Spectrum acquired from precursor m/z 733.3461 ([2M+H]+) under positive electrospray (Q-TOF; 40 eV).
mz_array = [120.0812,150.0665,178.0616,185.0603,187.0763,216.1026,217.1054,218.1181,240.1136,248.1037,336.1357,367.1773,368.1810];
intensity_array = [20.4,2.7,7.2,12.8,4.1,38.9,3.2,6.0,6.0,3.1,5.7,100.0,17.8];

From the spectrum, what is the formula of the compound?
C20H22N4O3
Annotated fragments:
367.1773 C20H23N4O3+; 216.1026 C13H14NO2+; 120.0812 C8H10N+
Which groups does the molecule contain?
amide, lactam, benzene ring, pyrimidine
Structural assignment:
CN1C(=O)CCC(C(=O)N2CCc3nc[nH]c(=O)c3C2)C1c1ccccc1
